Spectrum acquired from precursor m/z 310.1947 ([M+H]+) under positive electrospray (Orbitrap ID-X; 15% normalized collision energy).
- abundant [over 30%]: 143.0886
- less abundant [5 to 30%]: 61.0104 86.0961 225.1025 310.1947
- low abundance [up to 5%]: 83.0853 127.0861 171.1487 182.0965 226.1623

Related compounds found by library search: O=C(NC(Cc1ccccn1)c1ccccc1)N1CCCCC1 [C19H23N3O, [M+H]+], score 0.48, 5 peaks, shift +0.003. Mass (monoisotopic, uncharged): 309.1875. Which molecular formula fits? C16H27N3OS. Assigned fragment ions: 226.1623 C13H24NS+; 143.0886 C8H15S+; 86.0961 C5H12N+; 61.0104 C2H5S+. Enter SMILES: Cc1nc(C2(NCCSC3CCCCC3)CCCC2)no1.
